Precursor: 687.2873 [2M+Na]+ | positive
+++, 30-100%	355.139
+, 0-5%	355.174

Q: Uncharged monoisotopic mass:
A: 332.1485
Q: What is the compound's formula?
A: C16H20N4O4
Q: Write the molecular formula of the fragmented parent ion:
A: C32H40N8NaO8+
Q: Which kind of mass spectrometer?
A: Bruker timsTOF Pro 2
Q: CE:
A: 40 eV
Q: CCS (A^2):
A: 270.1
